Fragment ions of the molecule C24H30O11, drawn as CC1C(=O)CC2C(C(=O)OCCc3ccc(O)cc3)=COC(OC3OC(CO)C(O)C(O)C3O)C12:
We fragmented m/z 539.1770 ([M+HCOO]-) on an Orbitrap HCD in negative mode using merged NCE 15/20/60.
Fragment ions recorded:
mz,intensity
59.0133,86
87.0082,999
113.0239,58
121.0653,66
123.0446,260
149.0601,204
167.0706,266
193.0499,97
207.0654,115
211.0605,82
331.1178,854
493.1712,381
